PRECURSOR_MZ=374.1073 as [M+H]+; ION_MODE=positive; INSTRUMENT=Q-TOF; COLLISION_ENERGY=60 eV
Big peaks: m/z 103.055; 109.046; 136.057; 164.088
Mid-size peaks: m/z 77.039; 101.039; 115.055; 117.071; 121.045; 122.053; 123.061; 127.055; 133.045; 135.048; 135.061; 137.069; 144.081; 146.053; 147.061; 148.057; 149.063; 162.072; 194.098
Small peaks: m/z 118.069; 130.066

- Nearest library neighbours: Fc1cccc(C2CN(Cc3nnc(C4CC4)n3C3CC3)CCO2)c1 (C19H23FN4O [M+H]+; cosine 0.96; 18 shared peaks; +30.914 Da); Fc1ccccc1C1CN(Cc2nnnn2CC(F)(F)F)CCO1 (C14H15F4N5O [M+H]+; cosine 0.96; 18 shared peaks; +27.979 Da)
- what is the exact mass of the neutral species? 373.0993
- Elemental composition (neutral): C19H17ClFN3O2
- Precursor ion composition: C19H18ClFN3O2+
- Exercise: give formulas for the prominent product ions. 164.088 C10H11FN+, 136.057 C8H7FN+, 109.046 C7H6F+
- Output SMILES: Fc1ccccc1C1CN(Cc2nc(-c3cccc(Cl)c3)no2)CCO1
